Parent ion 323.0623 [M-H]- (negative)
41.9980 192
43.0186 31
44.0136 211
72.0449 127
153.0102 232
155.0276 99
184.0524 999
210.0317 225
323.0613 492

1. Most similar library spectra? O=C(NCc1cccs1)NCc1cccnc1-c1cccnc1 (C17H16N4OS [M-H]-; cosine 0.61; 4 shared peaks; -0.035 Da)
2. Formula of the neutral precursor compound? C15H17ClN2O2S
3. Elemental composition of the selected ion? C15H16ClN2O2S-
4. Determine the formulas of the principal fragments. 210.0317 C10H9ClNO2-; 155.0276 C8H8ClO-; 72.0449 C3H6NO-; 44.0136 CH2NO-; 43.0186 C2H3O-; 41.9980 CNO-
5. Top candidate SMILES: O=C(NCCC(O)c1cccc(Cl)c1)NCc1cccs1
6. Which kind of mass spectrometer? Orbitrap ID-X
7. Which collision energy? NCE 15
